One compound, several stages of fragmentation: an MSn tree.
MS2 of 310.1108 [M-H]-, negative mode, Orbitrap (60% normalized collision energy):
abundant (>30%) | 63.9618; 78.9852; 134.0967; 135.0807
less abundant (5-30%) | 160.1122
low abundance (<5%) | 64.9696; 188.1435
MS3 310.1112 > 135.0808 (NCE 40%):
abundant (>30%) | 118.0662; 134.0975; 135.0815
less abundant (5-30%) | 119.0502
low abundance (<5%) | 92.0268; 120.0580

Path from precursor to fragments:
C15H20NO4S- -(C6H9NO3S)-> C9H11O-
Question: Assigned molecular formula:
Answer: C15H21NO4S
Question: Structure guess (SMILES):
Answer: CC(C)c1ccc(OCC(=O)NC2CCS(=O)(=O)C2)cc1
